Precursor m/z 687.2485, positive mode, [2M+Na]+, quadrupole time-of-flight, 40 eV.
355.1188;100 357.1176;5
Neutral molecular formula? C18H21ClN2O2. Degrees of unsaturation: 9.
